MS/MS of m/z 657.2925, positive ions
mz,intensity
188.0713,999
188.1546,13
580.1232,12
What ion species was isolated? [2M+H]+. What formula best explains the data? C18H20N2O4. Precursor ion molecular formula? C36H41N4O8+. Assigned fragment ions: 188.0713 C11H10NO2+. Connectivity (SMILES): CN1C(=O)CCc2cc(C(=O)N3C4CCC3C(C(=O)O)C4)ccc21. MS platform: Bruker timsTOF Pro 2. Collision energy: 60 eV. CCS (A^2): 234.4.
